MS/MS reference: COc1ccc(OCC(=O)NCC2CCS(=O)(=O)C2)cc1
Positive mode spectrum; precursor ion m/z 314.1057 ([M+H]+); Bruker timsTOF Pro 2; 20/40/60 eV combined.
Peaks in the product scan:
[
{77.0397, 93} (C6H5+)
{107.0498, 94} (C7H7O+)
{109.0286, 34} (C6H5O2+)
{126.0358, 42}
{137.0598, 100} (C8H9O2+)
{150.0563, 36} (C8H8NO2+)
{162.0587, 100} (C6H12NO2S+)
{314.1083, 34} (C14H20NO5S+)
]
Collision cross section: 175.4
